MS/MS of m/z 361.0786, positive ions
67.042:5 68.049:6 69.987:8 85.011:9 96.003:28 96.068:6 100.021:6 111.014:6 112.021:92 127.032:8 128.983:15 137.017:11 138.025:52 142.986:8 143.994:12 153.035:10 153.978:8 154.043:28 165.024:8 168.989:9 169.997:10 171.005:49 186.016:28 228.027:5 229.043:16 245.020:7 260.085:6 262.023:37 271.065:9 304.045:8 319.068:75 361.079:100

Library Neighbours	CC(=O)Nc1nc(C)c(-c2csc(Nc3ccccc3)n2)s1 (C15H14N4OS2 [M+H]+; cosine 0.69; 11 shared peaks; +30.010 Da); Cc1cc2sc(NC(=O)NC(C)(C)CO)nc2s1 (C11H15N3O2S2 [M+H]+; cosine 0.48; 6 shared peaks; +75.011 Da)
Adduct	[M+H]+
Neutral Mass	360.0715
Formula	C16H16N4O2S2
Smiles	COc1ccccc1Nc1nc(-c2sc(NC(C)=O)nc2C)cs1
Instrument	Orbitrap ID-X, MSn scans merged into one pseudo-MS2
Collision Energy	NCE 20/40/45/60 merged
